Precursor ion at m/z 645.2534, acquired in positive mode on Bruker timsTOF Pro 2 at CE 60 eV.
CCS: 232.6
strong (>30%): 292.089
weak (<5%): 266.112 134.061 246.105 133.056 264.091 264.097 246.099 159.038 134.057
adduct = [2M+H]+
formula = C15H16F2N4O2
precursor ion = C30H33F4N8O4+
fragments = 292.089 C14H12F2N3O2+
groups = amide; benzene ring; pyrazole
smiles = CNC(=O)c1ccc(C)c(NC(=O)c2ccnn2CC(F)F)c1
